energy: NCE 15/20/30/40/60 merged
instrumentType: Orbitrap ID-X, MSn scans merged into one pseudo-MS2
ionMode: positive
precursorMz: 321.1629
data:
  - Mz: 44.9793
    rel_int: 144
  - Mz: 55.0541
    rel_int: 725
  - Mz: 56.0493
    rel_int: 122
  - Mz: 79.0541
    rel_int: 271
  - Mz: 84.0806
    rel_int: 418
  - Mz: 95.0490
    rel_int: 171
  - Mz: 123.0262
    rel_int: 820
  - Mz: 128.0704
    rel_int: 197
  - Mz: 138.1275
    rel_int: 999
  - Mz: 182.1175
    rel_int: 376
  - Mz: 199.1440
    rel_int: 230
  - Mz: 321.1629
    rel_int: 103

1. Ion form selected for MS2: [M+H]+
2. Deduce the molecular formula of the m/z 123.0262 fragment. C7H7S+
3. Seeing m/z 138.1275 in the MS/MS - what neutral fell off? C8H9NO2S
4. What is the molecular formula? C17H24N2O2S
5. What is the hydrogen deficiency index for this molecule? 7
6. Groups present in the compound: urea, piperidine, thiophene
7. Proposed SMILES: c1sccc1C1CC1NC(=O)N1CCC(OC2CCC2)CC1
